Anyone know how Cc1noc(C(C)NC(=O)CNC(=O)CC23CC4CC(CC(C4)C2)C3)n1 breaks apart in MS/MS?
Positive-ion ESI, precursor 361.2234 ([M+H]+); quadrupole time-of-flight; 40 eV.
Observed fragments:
(135.117,100) "C10H15+"
(177.128,33) "C12H17O+"
(128.082,12) "C5H10N3O+"
(149.133,11) "C11H17+"
(185.104,7) "C7H13N4O2+"
(234.149,5) "C14H20NO2+"
CCS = 185.9
